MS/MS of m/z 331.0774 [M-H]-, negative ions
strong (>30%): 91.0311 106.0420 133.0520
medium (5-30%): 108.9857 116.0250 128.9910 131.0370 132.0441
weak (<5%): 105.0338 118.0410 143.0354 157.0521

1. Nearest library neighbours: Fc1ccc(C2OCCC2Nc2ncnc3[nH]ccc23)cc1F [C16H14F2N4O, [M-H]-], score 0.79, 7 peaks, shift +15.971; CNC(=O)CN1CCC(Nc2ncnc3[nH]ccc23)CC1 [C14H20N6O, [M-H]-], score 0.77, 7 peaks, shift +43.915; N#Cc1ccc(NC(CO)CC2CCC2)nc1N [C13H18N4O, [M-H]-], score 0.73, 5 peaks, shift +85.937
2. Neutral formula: C16H14ClFN4O
3. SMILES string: c1(NC2CCOC2c2ccc(Cl)c(F)c2)ncnc2[nH]ccc12
4. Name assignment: N-[2-(4-chloro-3-fluorophenyl)oxolan-3-yl]-7H-pyrrolo[2,3-d]pyrimidin-4-amine
5. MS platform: Bruker timsTOF Pro 2
6. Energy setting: 60 eV
7. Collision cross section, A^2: 178.0
